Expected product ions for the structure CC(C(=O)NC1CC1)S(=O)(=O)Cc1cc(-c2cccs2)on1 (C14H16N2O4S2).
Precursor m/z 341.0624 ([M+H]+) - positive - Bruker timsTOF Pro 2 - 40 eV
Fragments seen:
LARGE, > 30 %: m/z 110.991	136.022 [C7H6NS+]
MEDIUM, 5–30 %: m/z 98.061 [C5H8NO+]	109.011	123.027	138.018	164.017 [C8H6NOS+]	165.024 [C8H7NOS+]
SMALL, ≤ 5 %: m/z 97.011	112.986	151.014	284.003 [C11H10NO4S2+]
CCS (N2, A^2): 177.0
